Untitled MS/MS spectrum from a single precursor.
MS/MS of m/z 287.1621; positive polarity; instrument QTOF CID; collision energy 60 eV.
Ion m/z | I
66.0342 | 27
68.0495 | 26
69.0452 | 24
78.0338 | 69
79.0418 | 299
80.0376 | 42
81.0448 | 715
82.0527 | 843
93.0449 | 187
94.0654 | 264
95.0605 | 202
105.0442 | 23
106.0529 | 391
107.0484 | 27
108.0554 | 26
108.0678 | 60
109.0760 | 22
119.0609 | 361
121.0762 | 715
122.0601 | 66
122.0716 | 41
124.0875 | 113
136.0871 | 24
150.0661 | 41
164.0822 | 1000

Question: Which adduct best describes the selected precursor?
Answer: [M+H]+
Question: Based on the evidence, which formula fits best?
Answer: C14H18N6O
Question: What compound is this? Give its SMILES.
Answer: CN(C)c1ccc(C(=O)NC2CCc3nccn3C2)nn1
